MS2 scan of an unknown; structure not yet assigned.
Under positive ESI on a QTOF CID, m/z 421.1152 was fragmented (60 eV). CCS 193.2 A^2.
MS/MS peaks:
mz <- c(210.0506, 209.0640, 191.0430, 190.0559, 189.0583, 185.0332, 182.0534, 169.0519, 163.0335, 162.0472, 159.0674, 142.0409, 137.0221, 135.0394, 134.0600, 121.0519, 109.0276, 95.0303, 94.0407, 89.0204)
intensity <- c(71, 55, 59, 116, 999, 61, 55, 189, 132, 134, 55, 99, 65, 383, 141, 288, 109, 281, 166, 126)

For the [M+H]+ case the neutral comes to 421.1152 - 1.0073 = 420.1079 Da.
Formula: C17H12F4N8O, +2.2 ppm, RDBE 14 (one of 242 candidates at 10 ppm).
Subformula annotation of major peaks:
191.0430 C7H6F3N2O+, loss of C10H7FN6
135.0394 C4H3N6+, loss of C13H10F4N2O
109.0276 C4H4F3+, loss of C13H9FN8O
89.0204 C4H3F2+, loss of C13H10F2N8O
Pieces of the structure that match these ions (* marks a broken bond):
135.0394 *N(*)c1nccn2nnnc12
Best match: Fc1ccc(-c2noc(C3(C(F)(F)F)CCN(c4nccn5nnnc45)C3)n2)cc1 [C17H12F4N8O]
